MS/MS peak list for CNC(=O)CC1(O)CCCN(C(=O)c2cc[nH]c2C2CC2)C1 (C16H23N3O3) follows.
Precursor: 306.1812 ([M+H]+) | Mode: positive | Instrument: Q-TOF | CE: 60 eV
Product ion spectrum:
HIGH, > 30 %: 77.039 [C6H5+],79.055 [C6H7+],96.081 [C6H10N+],106.066 [C7H8N+] | MID, 5–30 %: 105.058 [C7H7N+],134.061 [C8H8NO+] | LOW, ≤ 5 %: 78.035 [C5H4N+],80.050 [C5H6N+]
